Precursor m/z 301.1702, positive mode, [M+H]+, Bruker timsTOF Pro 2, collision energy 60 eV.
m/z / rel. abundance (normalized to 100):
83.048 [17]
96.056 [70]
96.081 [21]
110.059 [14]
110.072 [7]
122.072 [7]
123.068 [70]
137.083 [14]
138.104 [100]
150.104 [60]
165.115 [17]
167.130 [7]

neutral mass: 300.1620
precursor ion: C13H25N4O2S+
fragments: 138.104 C7H12N3+, 123.068 C5H7N4+, 96.056 C4H6N3+
formula: C13H24N4O2S
rdbe: 4
groups: sulfonamide
smiles: CC(C)(C)CS(=O)(=O)NCc1nnc2n1CCCCC2
